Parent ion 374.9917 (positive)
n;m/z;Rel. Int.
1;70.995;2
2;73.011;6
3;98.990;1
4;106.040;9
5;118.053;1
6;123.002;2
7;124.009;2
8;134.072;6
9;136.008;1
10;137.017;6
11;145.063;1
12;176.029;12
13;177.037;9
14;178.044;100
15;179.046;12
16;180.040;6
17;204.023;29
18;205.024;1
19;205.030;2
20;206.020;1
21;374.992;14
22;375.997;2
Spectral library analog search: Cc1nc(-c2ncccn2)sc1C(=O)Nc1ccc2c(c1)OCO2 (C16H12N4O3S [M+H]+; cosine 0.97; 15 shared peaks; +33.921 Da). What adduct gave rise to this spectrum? [M+H]+. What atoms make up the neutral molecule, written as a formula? C15H11BrN4OS. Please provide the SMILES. c1(Br)ccc(NC(=O)c2sc(-c3ncccn3)nc2C)cc1. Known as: N-(4-bromophenyl)-4-methyl-2-(pyrimidin-2-yl)-1,3-thiazole-5-carboxamide. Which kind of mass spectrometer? Bruker timsTOF Pro 2. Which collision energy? 40 eV. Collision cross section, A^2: 177.2.
